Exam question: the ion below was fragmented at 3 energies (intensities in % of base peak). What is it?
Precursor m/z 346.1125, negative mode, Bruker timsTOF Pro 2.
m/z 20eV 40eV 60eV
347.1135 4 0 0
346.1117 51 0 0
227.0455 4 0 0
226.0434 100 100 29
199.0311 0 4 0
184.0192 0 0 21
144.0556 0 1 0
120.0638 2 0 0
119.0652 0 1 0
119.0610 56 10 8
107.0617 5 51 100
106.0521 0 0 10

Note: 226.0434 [C12H8N3S-] is the top peak at low CE, replaced by 107.0617 [C6H7N2-] once the energy is high.
Which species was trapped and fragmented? [M-H]-
Elemental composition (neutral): C19H17N5S
Translate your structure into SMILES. c1ccc(-c2csc3ncnc(N4CCCC4c4ncc[nH]4)c23)cc1
